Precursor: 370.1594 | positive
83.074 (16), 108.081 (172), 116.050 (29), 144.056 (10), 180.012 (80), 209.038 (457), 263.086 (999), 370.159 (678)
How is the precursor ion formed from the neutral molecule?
[M+H]+
Candidate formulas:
C20H23N3O2S (+2.8 ppm), C17H21F2N3O4 (+5.7 ppm), C11H22F2N7O3P (+8.5 ppm); 75 CHNOPSFCl formulas within 10 ppm
Q: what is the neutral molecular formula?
C20H23N3O2S
Interpreted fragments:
263.086 C13H15N2O2S+, 180.012 C8H6NO2S+, 108.081 C7H10N+
Please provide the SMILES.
Cc1cccc(NC2CCN(S(=O)(=O)c3ccc(C#N)c(C)c3)CC2)c1
Compound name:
2-methyl-4-({4-[(3-methylphenyl)amino]piperidin-1-yl}sulfonyl)benzonitrile
Instrument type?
Bruker timsTOF Pro 2
Which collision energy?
20 eV
Collision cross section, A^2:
194.2
